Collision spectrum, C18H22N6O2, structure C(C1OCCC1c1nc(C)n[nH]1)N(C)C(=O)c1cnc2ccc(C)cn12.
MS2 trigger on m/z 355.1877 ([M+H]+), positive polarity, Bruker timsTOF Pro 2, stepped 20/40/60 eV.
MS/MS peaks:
77.039 = 0.049; 78.034 = 0.024; 104.050 = 0.172; 124.087 = 0.063 C6H10N3+; 131.061 = 0.139 C8H7N2+; 133.076 = 0.111 C8H9N2+; 136.087 = 0.053 C7H10N3+; 159.056 = 1.000 C9H7N2O+; 164.082 = 0.135 C8H10N3O+; 166.098 = 0.168 C8H12N3O+; 195.125 = 0.053 C9H15N4O+; 223.120 = 0.107 C10H15N4O2+; 355.188 = 0.579 C18H23N6O2+
Collision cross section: 186.0
